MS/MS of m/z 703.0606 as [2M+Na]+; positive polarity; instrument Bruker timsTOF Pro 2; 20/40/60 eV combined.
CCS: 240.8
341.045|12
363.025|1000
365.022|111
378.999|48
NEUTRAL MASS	340.0352
FORMULA	C14H13FN2O3S2
